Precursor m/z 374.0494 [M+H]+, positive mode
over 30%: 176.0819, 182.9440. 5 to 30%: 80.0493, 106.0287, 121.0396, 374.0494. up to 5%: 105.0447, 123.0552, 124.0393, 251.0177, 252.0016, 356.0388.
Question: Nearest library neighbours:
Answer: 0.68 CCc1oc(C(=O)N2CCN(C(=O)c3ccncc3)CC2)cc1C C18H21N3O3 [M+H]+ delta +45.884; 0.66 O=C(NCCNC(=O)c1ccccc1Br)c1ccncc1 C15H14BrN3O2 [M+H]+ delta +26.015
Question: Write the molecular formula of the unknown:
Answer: C17H16BrN3O2
Question: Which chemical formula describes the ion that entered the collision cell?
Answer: C17H17BrN3O2+
Question: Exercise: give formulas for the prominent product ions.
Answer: 251.0177 C11H12BrN2+, 182.9440 C7H4BrO+, 176.0819 C9H10N3O+, 124.0393 C6H6NO2+, 123.0552 C6H7N2O+, 121.0396 C6H5N2O+, 106.0287 C6H4NO+, 80.0493 C5H6N+
Question: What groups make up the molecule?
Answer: amide, alcohol, benzene ring, pyridine, aryl bromide
Question: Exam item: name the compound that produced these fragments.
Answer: 5-(4-bromophenyl)-3-ethyl-1-isonicotinoyl-4,5-dihydro-1H-pyrazol-5-ol
Question: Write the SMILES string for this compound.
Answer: CCC1=NN(C(=O)c2ccncc2)C(O)(c2ccc(Br)cc2)C1
Question: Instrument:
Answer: Orbitrap ID-X
Question: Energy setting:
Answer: NCE 30%
